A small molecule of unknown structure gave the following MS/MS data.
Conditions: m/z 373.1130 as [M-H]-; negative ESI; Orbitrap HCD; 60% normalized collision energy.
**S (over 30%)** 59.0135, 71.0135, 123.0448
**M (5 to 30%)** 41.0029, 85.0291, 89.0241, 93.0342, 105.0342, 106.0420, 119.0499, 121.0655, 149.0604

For [M-H]- the neutral molecule weighs 373.1130 + 1.0073 = 374.1203.
With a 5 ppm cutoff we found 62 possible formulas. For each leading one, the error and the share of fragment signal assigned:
C15H17F3N4O4 +0.2 ppm, 100%
C13H14N10O4 +0.9 ppm, 100%
C17H23FO6S +0.9 ppm, 100%
C16H22O10 -2.7 ppm, 100%
Coverage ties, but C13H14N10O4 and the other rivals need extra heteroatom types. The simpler C16H22O10 is right (-2.7 ppm; RDBE 6).
Here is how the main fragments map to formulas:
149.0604 C9H9O2-, loss of C7H12O8
123.0448 C7H7O2-, loss of C9H14O8
105.0342 C7H5O-, loss of C9H16O9
71.0135 C3H3O2-, loss of C13H18O8
59.0135 C2H3O2-, loss of C14H18O8; acetate or sugar cross-ring ion
Fragment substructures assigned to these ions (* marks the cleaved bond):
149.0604 *C1=COC(*)C2C(CO)=CCC12
71.0135 *C=C(*)C(=O)O
Answer: Geniposidic acid; C16H22O10; O=C(O)C1=COC(OC2OC(CO)C(O)C(O)C2O)C2C(CO)=CCC12
Natural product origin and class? Terpenoids > Monoterpenoids > Iridoids monoterpenoids
Natural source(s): Eucommia ulmoides, Gardenia jasminoides, Galium mollugo and 46 more
